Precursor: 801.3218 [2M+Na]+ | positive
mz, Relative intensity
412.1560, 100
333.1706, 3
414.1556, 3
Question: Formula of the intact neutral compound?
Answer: C21H27NO4S
Question: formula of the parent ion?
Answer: C42H54N2NaO8S2+
Question: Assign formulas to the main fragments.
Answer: 412.1560 C21H27NNaO4S+
Question: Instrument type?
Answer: Bruker timsTOF Pro 2
Question: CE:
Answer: 60 eV
Question: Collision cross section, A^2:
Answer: 278.8
